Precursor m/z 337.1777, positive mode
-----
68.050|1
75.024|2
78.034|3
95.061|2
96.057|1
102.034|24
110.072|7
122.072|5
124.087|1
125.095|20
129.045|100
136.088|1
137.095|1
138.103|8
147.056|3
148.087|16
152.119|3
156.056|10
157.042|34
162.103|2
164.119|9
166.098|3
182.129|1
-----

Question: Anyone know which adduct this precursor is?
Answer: [M+H]+
Question: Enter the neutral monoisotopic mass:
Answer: 336.1699
Question: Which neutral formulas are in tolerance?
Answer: C20H23F3O (+1.0 ppm), C18H20N6O (+1.7 ppm), C15H21FN6O2 (-1.7 ppm), C10H24F4N6S (-4.5 ppm), C14H25F5O3 (-5.8 ppm); 41 CHNOPSFCl formulas within 10 ppm
Question: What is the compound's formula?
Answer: C18H20N6O
Question: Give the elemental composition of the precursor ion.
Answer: C18H21N6O+
Question: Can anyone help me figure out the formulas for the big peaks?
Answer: 164.119 C9H14N3+, 156.056 C9H6N3+, 148.087 C8H10N3+, 138.103 C7H12N3+, 129.045 C8H5N2+, 122.072 C6H8N3+, 110.072 C5H8N3+, 78.034 C5H4N+
Question: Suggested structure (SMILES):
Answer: CC(C)c1nc2n(n1)CC(NC(=O)c1cccc3nccnc13)CC2
Question: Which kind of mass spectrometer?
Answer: Bruker timsTOF Pro 2
Question: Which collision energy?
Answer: 60 eV
Question: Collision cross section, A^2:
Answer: 184.9
